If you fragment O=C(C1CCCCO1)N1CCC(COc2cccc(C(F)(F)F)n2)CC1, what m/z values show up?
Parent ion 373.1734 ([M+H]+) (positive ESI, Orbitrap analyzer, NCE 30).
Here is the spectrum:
373.1722 (6) 261.1204 (2) 210.1487 (10) 98.0962 (100) 85.0646 (42) 67.0540 (2)
